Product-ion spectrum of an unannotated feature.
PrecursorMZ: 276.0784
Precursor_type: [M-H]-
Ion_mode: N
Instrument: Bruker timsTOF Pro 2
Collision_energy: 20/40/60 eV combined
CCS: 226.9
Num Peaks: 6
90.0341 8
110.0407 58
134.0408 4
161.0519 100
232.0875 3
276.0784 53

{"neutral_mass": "277.0863", "precursor_ion": "C13H11FN3O3-", "fragments": "161.0519 C9H6FN2-", "formula": "C13H12FN3O3", "rdbe": "9", "groups": "carboxylic acid, amide, benzene ring, pyrazole, aryl fluoride", "smiles": "CC(NC(=O)c1ccn(-c2cccc(F)c2)n1)C(=O)O"}
